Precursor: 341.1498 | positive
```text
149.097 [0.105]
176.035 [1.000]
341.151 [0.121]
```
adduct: [M+H]+
neutral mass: 340.1423
candidate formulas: C19H20N2O4 (+0.6 ppm), C15H27F2O2PS (-3.6 ppm), C9H21FN8O3S (-4.7 ppm), C9H19ClF2N10 (-7.5 ppm); 64 CHNOPSFCl formulas within 10 ppm
formula: C19H20N2O4
smiles: Cc1cc(CCNC(=O)c2ccc3c(c2)OCC(=O)N3)cc(C)c1O
instrument: Bruker timsTOF Pro 2
collision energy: 20 eV
ccs: 183.2
